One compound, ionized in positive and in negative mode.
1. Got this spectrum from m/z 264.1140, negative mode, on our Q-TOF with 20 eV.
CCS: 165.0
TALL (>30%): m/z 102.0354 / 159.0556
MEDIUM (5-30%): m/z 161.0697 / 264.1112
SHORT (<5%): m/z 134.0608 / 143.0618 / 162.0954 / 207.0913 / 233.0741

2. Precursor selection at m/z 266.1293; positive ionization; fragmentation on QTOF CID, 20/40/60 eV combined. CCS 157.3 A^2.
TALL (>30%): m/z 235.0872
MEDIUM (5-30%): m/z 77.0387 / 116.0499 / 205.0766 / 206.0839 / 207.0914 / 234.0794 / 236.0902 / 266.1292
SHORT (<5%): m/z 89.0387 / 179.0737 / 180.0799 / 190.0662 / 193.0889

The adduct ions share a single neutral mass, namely 265.1213 from 264.1140 as [M-H]-; 265.1220 from 266.1293 as [M+H]+.
Neutral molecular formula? C16H15N3O
What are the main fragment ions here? from the [M-H]- precursor, 207.0913 C14H11N2-, 161.0697 C9H9N2O-, 134.0608 C8H8NO-, 102.0354 C7H4N-
Elucidated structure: CNC(=O)c1ccccc1NCc1ccccc1C#N
Exam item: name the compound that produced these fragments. 2-{[(2-cyanophenyl)methyl]amino}-N-methylbenzamide
